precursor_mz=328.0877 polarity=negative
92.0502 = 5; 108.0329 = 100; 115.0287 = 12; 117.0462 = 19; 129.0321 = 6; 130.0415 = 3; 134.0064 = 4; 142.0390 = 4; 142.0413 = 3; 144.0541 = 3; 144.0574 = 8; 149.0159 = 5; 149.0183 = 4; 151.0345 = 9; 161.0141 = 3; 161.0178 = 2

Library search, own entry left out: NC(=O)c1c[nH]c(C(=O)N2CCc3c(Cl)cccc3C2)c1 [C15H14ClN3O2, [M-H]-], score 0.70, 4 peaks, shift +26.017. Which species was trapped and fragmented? [M-H]-. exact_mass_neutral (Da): 329.0946. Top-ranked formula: C15H15N5O2S. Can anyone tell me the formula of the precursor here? C15H14N5O2S-. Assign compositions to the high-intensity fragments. 151.0345 C7H7N2S-; 134.0064 C7H4NS-; 92.0502 C6H6N-. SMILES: N1CCc2c(sc(NC(=O)Nc3ccc(OC)nc3)c2C#N)C1. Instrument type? Bruker timsTOF Pro 2. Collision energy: 60 eV. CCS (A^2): 183.1.
